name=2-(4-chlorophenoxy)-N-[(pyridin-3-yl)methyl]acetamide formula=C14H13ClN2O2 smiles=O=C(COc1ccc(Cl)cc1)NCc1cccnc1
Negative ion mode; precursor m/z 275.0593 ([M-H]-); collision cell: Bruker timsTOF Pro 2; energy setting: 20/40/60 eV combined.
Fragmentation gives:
78.0375;123 | 126.0113;76 | 126.9962;610 [C6H4ClO-] |
148.0402;98 [C8H6NO2-] | 217.0543;999
